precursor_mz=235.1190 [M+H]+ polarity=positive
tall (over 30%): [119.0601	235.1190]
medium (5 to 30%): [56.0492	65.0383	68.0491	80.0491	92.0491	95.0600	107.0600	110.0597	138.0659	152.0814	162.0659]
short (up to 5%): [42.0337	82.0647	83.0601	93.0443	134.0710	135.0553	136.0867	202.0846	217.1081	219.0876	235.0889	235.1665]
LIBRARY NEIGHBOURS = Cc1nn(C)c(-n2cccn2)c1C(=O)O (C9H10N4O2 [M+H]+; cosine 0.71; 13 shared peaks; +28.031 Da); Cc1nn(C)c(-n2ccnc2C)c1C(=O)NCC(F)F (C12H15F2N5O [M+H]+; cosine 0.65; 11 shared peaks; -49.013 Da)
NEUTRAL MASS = 234.1117
FORMULA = C11H14N4O2
FRAGMENTS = 217.1081 C11H13N4O+; 107.0600 C6H7N2+; 95.0600 C5H7N2+; 80.0491 C5H6N+
GROUPS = carboxylic acid, imidazole, pyrazole
SMILES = OC(=O)c1c(C)nn(C)c1-n1ccnc1CC
INSTRUMENT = Orbitrap ID-X
COLLISION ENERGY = NCE 20/45/60 merged
